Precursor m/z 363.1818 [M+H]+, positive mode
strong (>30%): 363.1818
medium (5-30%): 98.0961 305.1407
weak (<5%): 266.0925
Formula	C21H22N4O2
Precursor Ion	C21H23N4O2+
Groups	amide, benzene ring, morpholine
Smiles	O1C(C)CN(C(=O)c2nc(-c3ccccc3)n(-c3ccccc3)n2)CC1C
Instrument	Orbitrap ID-X
Collision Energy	20% (normalized)
